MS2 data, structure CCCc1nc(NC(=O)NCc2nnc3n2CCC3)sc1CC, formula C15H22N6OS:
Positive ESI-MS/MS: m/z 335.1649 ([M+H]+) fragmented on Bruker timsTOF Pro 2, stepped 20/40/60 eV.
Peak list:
mz: [139.098,171.096,165.078,122.072,197.075,110.072,158.060,127.033]
abundance: [100,76,70,63,60,25,9,7]
label: ["C6H11N4+","C8H15N2S+","C7H9N4O+","C6H8N3+","C9H13N2OS+","C5H8N3+",null,"C5H7N2S+"]
Ion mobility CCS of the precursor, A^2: 186.0
